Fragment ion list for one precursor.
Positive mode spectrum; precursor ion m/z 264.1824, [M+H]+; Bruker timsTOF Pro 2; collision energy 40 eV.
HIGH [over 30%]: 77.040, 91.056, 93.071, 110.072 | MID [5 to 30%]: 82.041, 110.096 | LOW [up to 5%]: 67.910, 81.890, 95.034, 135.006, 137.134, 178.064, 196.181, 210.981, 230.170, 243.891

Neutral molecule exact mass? 263.1746
What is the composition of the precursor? C13H22N5O+
Fragmentation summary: 110.072 C5H8N3+; 93.071 C7H9+; 77.040 C6H5+
Q: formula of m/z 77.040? C6H5+
Going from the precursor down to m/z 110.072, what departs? C8H14N2O
Top-ranked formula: C13H21N5O
What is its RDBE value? 6
What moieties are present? amide, primary amine
Which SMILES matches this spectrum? CCn1ncc(CNC(=O)C2CC3CC(N)C3C2)n1
